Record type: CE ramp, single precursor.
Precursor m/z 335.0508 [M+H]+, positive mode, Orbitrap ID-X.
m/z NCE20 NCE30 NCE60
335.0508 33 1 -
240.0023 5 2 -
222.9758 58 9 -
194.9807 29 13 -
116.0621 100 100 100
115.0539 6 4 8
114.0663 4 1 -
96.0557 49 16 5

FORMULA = C14H15BrN4O
SMILES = CC(NC(=O)C1(c2cccc(Br)c2)CC1)c1ncn[nH]1
